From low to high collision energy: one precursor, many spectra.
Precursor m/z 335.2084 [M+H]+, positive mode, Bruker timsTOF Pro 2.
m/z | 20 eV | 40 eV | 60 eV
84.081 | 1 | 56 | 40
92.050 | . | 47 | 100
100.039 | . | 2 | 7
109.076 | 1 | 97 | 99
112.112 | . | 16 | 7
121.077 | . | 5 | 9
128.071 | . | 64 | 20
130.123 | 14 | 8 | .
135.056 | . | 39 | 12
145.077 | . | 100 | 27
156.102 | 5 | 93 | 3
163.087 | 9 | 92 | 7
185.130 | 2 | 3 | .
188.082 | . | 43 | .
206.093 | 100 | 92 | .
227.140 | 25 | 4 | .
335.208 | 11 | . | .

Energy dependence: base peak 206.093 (C10H12N3O2+) at low CE -> 92.050 (C6H6N+) at high CE.
Fragments	227.140 C11H19N2O3+; 206.093 C10H12N3O2+; 188.082 C10H10N3O+; 163.087 C9H11N2O+; 156.102 C8H14NO2+; 145.077 C9H9N2+; 135.056 C7H7N2O+; 130.123 C7H16NO+
Formula	C17H26N4O3
Smiles	CCOC1CCN(C(=O)NCCC(=O)Nc2ccc(C)cn2)CC1
Name	3-[(4-ethoxypiperidine-1-carbonyl)amino]-N-(5-methylpyridin-2-yl)propanamide
